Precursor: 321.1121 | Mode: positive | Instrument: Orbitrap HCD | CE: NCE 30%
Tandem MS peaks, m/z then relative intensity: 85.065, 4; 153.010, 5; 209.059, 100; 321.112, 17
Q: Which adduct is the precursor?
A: [M+H]+
Q: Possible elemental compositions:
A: C15H17ClN4O2 (+2.6 ppm), C14H22Cl2N2O2 (-3.2 ppm), C13H18F6S (+4.6 ppm); 34 CHNOPSFCl formulas within 5 ppm
Q: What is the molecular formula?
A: C15H17ClN4O2
Q: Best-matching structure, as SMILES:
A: Cn1nc(-c2ccccc2Cl)nc1NC(=O)C1CCOCC1
Q: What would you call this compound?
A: N-[3-(2-chlorophenyl)-1-methyl-1H-1,2,4-triazol-5-yl]oxane-4-carboxamide
